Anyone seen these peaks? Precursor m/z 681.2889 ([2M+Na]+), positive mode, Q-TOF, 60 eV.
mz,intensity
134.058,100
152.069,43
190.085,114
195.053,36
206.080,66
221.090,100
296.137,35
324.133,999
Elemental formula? C16H19N5O3
Annotate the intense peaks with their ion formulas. 206.080 C9H13NNaO3+; 190.085 C9H13NNaO2+; 152.069 C6H11NNaO2+; 134.058 C6H9NNaO+
Rings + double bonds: 10
What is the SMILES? n1c(-c2ccccc2)nnn1C(C)C(=O)N1CCC(C)(C(=O)O)C1
